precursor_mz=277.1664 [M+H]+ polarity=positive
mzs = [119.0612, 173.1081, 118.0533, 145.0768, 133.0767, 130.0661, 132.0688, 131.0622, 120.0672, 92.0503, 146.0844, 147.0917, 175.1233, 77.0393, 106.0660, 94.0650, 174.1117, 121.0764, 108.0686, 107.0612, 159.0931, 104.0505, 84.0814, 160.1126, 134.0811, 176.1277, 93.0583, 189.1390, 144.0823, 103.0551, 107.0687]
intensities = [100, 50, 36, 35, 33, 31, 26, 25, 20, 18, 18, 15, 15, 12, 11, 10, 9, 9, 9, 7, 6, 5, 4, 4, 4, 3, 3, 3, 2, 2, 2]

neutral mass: 276.1586
candidate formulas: C14H20N4O2 (+1.8 ppm), C11H21FN4O3 (-2.3 ppm), C14H28OS2 (+3.5 ppm); 8 CHNOPSFCl formulas within 10 ppm
formula: C14H20N4O2
fragments: 173.1081 C11H13N2+; 145.0768 C9H9N2+; 133.0767 C8H9N2+; 132.0688 C8H8N2+; 131.0622 C8H7N2+; 130.0661 C9H8N+; 119.0612 C7H7N2+; 118.0533 C7H6N2+
smiles: c1ccc(NCC(=O)NC(N)=O)c(N2CCCCC2)c1
instrument: Bruker timsTOF Pro 2
collision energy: 60 eV
ccs: 162.9
